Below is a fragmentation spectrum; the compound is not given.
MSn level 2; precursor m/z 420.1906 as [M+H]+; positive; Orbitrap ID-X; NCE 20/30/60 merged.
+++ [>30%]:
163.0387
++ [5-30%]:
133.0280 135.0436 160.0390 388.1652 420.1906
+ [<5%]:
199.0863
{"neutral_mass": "419.1845", "fragments": "388.1652 C23H22N3O3+, 163.0387 C9H7O3+, 160.0390 C9H6NO2+, 135.0436 C8H7O2+, 133.0280 C8H5O2+", "neutral_losses": "CH4O (methanol) to 388.1652", "formula": "C24H25N3O4", "rdbe": "14", "groups": "ester; amide; methoxy; benzene ring; piperidine", "smiles": "COC(=O)c1ccccc1C(=O)N1CCCC(Cc2nc(-c3ccccc3C)no2)C1"}
